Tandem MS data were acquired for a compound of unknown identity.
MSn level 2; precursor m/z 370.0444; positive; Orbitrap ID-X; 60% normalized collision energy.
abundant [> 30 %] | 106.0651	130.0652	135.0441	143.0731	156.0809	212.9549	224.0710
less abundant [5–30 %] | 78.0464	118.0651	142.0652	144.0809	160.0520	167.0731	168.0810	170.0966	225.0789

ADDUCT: [M+H]+
NEUTRAL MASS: 369.0364
PRECURSOR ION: C19H17BrNO2+
FORMULA: C19H16BrNO2
RDBE: 12
GROUPS: aniline nitrogen; benzene ring; aryl bromide
SMILES: Brc1cc2c(cc1C1Nc3ccccc3C3C=CCC31)OCO2
